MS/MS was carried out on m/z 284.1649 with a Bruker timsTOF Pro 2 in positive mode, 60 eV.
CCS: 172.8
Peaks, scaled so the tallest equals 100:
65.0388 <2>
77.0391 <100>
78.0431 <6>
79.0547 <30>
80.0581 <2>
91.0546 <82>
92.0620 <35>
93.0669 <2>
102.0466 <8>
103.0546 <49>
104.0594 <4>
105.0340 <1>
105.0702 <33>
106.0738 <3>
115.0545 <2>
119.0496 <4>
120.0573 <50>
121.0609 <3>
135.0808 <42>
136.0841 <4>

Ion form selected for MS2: [M+H]+. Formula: C18H21NO2. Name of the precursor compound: N-[(3-methoxy-4-methylphenyl)methyl]-3,4-dihydro-2H-1-benzopyran-3-amine. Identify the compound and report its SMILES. COc1cc(CNC2COc3ccccc3C2)ccc1C.
